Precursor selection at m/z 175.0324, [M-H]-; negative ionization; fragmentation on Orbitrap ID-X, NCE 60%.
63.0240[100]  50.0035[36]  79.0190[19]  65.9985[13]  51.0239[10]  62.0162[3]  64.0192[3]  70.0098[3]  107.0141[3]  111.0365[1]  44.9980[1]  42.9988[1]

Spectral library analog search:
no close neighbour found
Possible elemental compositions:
C6H6F2N2O2 (-0.3 ppm), C11H9Cl (+2.3 ppm), C7H10FO2P (-3.2 ppm), C8H10ClFO (-4.2 ppm)
Provide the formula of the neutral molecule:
C6H6F2N2O2
Which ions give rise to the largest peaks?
64.0192 C4H2N-
Connectivity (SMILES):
Cc1[nH]nc(C(F)F)c1C(=O)O
